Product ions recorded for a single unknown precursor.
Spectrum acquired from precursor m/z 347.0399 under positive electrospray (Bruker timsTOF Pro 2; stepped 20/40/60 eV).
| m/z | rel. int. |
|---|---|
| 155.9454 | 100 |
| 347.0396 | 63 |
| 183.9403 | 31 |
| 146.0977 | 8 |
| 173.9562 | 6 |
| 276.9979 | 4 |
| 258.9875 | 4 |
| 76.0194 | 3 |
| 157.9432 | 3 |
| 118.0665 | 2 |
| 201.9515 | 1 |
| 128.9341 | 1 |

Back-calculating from [M+H]+, 347.0399 - 1.0073 yields a neutral mass of 346.0326 Da.
Elemental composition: C16H15BrN2O2, +2.7 ppm, RDBE 10.
Fragment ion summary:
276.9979 C12H10BrN2O+, loss of C4H6O
258.9875 C12H8BrN2+, loss of C4H8O2
183.9403 C6H3BrNO+, loss of C10H13NO
155.9454 C5H3BrN+, loss of C11H13NO2
146.0977 C10H12N+, loss of C6H4BrNO2
Possible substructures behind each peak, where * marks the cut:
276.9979 *N(C(=O)c1ncccc1Br)c1ccccc1
183.9403 *C(=O)c1ncccc1Br
155.9454 *c1ncccc1Br
So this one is 3-bromo-N-(oxolan-3-yl)-N-phenylpyridine-2-carboxamide, C16H15BrN2O2, with SMILES O=C(c1ncccc1Br)N(c1ccccc1)C1CCOC1.
